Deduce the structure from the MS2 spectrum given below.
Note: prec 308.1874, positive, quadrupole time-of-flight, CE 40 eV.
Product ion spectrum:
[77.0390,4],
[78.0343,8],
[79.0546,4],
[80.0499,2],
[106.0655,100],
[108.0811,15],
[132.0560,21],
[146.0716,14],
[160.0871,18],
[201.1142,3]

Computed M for [M+H]+: 308.1874 - 1.0073 = 307.1801
Got 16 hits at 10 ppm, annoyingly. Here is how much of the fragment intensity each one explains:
C18H21N5 +1.4 ppm, 100%
C15H22FN5O -2.3 ppm, 100%
C17H26ClN3 -4.6 ppm, 99%
C15H25N5S -9.6 ppm, 100%
Equal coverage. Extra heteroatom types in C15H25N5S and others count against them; C18H21N5 stands (+1.4 ppm, RDBE 11).
Peak-by-peak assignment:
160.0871 C9H10N3+, loss of C9H12N2
146.0716 C8H8N3+, loss of C10H14N2
132.0560 C7H6N3+, loss of C11H16N2
108.0811 C7H10N+, loss of C11H12N4
106.0655 C7H8N+, loss of C11H14N4
79.0546 C6H7+, loss of C12H15N5
78.0343 C5H4N+, loss of C13H18N4
77.0390 C6H5+, loss of C12H17N5
The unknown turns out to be 2-{4-[1-(pyridin-3-yl)ethyl]-1,4-diazepan-1-yl}pyridine-3-carbonitrile; its formula is C18H21N5 and its SMILES is CC(c1cccnc1)N1CCCN(c2ncccc2C#N)CC1.
